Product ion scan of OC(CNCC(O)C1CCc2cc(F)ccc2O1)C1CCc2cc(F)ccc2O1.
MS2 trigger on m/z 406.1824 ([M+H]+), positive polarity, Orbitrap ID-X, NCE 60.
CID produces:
MZ = 42.034 44.049 56.049 58.065 82.065 84.081 103.054 109.045 123.060 125.040 133.045 137.040 149.040 149.076 151.055 165.071 177.071
Relative = 28 672 30 67 21 35 302 67 756 120 36 31 28 27 999 24 39
ann = [C2H4N+] [C2H6N+] [C3H6N+] [C3H8N+] [C5H8N+] [C5H10N+] [C8H7+] [C7H6F+] [C8H8F+] [C7H6FO+] [C9H6F+] [C8H6FO+] [C9H6FO+] [C10H10F+] [C9H8FO+] [C10H10FO+] [C11H10FO+]
